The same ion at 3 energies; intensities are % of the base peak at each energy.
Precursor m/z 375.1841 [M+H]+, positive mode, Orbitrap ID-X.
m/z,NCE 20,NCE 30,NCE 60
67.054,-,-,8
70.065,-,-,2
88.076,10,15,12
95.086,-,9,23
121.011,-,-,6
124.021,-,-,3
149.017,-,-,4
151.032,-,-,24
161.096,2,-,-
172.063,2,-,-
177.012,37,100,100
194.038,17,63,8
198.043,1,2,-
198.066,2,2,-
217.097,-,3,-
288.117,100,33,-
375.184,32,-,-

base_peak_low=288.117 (C15H18N3OS+); base_peak_high=177.012 (C8H5N2OS+)
- Exercise: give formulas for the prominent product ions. 288.117 C15H18N3OS+; 194.038 C8H8N3OS+; 177.012 C8H5N2OS+; 151.032 C7H7N2S+; 95.086 C7H11+; 88.076 C4H10NO+
- Provide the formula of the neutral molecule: C19H26N4O2S
- SMILES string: C(C)(NC(=O)c1ccc(-c2ccn[nH]2)s1)C1(N2CCOCC2)CCCC1
